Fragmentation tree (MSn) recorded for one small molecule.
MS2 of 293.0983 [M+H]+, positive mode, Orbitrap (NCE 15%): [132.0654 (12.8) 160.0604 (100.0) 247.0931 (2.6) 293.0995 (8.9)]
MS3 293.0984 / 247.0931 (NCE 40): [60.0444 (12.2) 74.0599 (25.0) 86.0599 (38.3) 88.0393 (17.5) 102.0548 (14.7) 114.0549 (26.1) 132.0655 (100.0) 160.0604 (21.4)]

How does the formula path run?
C10H17N2O8+, minus CH2O2 gives C9H15N2O6+
Formula: C10H16N2O8
Class: Carboxylic acids and derivatives / Tetracarboxylic acids and derivatives
Np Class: Amino acids and Peptides / Small peptides / Aminoacids
Smiles: O=C(O)CN(CCN(CC(=O)O)CC(=O)O)CC(=O)O
Name: EDTA
